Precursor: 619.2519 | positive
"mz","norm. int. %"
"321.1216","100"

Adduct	[2M+Na]+
Formula	C17H18N2O3
Instrument	Bruker timsTOF Pro 2
Collision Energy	20 eV
Ccs	253.3
